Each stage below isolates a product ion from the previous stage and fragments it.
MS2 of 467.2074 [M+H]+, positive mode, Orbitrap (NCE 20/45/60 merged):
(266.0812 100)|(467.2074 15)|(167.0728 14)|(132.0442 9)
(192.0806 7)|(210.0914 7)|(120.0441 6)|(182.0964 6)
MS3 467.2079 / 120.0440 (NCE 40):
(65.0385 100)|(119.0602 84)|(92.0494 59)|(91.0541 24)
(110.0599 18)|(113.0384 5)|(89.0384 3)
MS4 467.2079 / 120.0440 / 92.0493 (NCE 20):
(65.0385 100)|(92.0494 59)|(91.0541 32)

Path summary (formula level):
C28H27N4O3+, minus C21H21N3O2 gives C7H6NO+, minus CO gives C6H6N+
Which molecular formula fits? C28H26N4O3. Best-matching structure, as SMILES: O=C(Nc1cccc(C(=O)N2CCC(c3c[nH]c4ncccc34)CC2)c1)C1Cc2ccccc2O1.
